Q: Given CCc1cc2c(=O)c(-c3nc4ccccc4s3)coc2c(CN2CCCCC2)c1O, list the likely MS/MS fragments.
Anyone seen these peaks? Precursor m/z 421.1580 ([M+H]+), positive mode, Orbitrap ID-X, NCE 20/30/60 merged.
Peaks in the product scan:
- (58.0648 44)
- (69.0697 27)
- (86.0960 999)
- (105.0697 38)
- (133.0647 25)
- (160.0214 140)
- (161.0596 24)
- (177.0547 51)
- (265.0558 25)
- (280.0792 34)
- (292.0429 41)
- (294.0584 31)
- (308.0743 45)
- (336.0686 539)
- (421.1578 290)
